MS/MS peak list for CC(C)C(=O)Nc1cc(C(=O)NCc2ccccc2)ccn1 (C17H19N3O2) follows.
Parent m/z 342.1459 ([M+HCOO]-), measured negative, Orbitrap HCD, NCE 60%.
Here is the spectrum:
strong (>30%): 44.998 93.045 [C5H5N2-]
medium (5-30%): 41.998 [CNO-] 163.087 [C9H11N2O-]
weak (<5%): 86.061 [C4H8NO-]
